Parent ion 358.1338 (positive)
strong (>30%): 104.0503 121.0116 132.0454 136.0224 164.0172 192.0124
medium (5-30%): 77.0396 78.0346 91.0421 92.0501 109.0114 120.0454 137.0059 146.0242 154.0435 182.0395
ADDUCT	[M+H]+
NEUTRAL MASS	357.1259
FORMULA	C17H19N5O2S
DIAGNOSTIC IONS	77.0396 = phenyl
SMILES	C(=O)(CSc1nncn1C1CC1)Nc1cccc(C(=O)NC2CC2)c1
INSTRUMENT	Bruker timsTOF Pro 2
COLLISION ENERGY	60 eV
CCS	182.5
